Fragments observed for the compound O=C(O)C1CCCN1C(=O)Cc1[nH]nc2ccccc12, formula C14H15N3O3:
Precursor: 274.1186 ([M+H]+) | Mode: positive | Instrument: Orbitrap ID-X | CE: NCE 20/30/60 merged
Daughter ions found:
70.0649 (99%)
95.0488 (6%)
104.0491 (12%)
116.0705 (42%)
131.0601 (100%)
159.0552 (7%)
228.1133 (50%)
256.1078 (2%)
274.1189 (19%)
